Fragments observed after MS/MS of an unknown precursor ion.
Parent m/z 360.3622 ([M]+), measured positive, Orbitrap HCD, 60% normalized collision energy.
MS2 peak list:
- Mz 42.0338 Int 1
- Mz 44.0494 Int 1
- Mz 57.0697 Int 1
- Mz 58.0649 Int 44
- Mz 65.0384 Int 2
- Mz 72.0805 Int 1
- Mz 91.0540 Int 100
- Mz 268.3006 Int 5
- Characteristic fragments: 91.0540 = benzyl/tropylium, 58.0649 = dimethyliminium
- Which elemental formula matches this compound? C25H46N+
- Output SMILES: CCCCCCCCCCCCCCCC[N+](C)(C)Cc1ccccc1
- Any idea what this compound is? Cetalkonium
